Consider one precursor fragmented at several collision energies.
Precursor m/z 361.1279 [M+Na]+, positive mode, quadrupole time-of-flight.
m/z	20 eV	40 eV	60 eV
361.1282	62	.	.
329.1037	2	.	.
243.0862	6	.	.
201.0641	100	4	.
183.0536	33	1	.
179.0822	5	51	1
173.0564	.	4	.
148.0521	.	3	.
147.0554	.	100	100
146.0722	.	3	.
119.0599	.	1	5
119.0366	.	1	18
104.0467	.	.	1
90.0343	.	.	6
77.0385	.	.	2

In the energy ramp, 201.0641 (C9H10N2NaO2+) starts as the base peak and 147.0554 (C8H7N2O+) ends as it.
{"fragments": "201.0641 C9H10N2NaO2+, 183.0536 C9H8N2NaO+, 179.0822 C9H11N2O2+, 147.0554 C8H7N2O+", "formula": "C18H18N4O3", "smiles": "COC(=O)Nc1cccc(NCc2noc(Cc3ccccc3)n2)c1"}
